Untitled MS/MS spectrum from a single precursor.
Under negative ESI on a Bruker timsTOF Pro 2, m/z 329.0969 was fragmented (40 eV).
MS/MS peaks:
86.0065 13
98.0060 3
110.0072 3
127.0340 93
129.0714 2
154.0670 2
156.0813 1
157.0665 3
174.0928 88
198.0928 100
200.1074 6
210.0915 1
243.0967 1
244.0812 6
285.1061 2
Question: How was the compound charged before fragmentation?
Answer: [M-H]-
Question: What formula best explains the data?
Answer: C17H18N2O3S
Question: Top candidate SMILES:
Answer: c12ccccc1CC(C(=O)NCCc1nc(C(=O)O)cs1)CC2
